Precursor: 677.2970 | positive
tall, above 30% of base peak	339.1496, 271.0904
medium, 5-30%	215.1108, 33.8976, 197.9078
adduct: [2M+H]+
formula: C17H20F2N2O3
instrument: Bruker timsTOF Pro 2
collision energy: 40 eV
ccs: 244.7
